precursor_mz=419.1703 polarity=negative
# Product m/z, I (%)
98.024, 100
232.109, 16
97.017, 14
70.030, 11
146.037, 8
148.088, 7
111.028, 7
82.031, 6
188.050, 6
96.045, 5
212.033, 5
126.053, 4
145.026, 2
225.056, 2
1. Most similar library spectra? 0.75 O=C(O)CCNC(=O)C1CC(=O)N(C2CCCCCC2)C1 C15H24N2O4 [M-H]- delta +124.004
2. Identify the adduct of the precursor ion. [M-H]-
3. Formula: C21H23F3N4O2
4. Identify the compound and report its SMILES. Cn1ncc2c1CCCC2NC(=O)C1CC(=O)N(Cc2cccc(C(F)(F)F)c2)C1
5. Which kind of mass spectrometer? Bruker timsTOF Pro 2
6. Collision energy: 60 eV
7. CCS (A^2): 198.9
